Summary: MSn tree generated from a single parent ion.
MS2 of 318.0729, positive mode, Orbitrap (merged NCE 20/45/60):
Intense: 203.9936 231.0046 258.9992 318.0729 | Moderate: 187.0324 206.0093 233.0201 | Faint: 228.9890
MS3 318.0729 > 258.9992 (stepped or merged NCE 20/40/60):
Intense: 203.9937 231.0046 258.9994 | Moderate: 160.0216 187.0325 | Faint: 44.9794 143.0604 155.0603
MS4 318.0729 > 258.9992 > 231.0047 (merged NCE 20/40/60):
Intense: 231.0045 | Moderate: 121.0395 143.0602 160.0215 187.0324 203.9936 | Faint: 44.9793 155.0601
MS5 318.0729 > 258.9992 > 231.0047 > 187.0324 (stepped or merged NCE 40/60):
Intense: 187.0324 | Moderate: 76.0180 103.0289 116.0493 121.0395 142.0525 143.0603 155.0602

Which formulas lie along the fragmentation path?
C15H16N3OS2+ -(C3H9N)-> C12H7N2OS2+ -(CO)-> C11H7N2S2+ -(CS)-> C10H7N2S+
- What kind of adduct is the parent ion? [M+H]+
- Suggest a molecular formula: C15H15N3OS2
- Give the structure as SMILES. CC(C)NC(=O)c1sc2nc(-c3cccs3)ccc2c1N
- Compound: 3-amino-N-isopropyl-6-(2-thienyl)thieno[2,3-b]pyridine-2-carboxamide
